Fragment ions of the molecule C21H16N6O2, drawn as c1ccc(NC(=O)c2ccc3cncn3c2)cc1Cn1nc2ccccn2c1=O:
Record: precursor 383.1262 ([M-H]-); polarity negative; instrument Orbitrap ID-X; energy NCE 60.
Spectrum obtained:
• 41.014 (44)
• 90.034 (48) (C6H4N-)
• 91.030 (43)
• 117.045 (999)
• 134.035 (162)
• 158.035 (40) (C8H4N3O-)
• 206.092 (99)
• 248.082 (135) (C15H10N3O-)
